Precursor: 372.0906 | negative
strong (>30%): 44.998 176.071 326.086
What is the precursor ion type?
[M+HCOO]-
Neutral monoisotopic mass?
327.0929
Molecular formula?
C18H17NO3S
Which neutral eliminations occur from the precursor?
CH2O2 (formic acid from the adduct) to 326.086
Double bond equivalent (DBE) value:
11
Structure, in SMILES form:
c1(-c2ccc(C(O)CNC(=O)c3ccccc3C)o2)ccsc1
MS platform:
Orbitrap ID-X
CE:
stepped or merged NCE 15/20/60
